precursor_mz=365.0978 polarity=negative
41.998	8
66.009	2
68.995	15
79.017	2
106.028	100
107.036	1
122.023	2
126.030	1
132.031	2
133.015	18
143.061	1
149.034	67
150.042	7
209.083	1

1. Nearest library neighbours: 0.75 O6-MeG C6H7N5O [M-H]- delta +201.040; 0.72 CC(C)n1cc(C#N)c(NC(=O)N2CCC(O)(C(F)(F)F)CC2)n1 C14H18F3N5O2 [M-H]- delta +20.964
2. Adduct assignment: [M-H]-
3. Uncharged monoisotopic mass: 366.1052
4. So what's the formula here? C15H13F3N6O2
5. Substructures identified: amide; benzene ring; imidazole; pyrimidine; trifluoromethyl
6. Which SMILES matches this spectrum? FC(F)(F)C(=O)NCc1ccc(COc2nc(N)nc3nc[nH]c23)cc1
7. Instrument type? Orbitrap ID-X
8. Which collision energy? NCE 60
